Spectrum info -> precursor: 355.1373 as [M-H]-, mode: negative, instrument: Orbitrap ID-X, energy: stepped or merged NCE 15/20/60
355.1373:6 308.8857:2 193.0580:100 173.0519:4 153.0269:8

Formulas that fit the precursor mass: C19H18F2N4O (-0.8 ppm), C21H22ClFN2 (-2.7 ppm), C15H30Cl2N2OS (-2.8 ppm), C8H21ClF4N8O (-4.8 ppm); 37 CHNOPSFCl formulas within 5 ppm. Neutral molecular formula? C19H18F2N4O. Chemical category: Organoheterocyclic compounds > Quinolines and derivatives > Haloquinolines. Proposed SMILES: c1c(C)nc2c(F)cc(F)cc2c1NC(=O)Nc1ccc(N(C)C)cc1.
